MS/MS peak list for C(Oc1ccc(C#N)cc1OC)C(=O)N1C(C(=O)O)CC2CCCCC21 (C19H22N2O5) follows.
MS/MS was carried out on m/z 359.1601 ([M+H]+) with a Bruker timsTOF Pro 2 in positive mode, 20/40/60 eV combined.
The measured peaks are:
77.040 5
79.055 19
81.071 14
91.054 5
94.065 11
95.073 6
99.032 9
102.034 5
107.086 14
124.113 64
135.081 8
136.113 5
137.120 9
146.024 53
147.032 100
162.056 30
207.077 13
285.160 14
313.156 92
359.161 89
CCS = 189.0
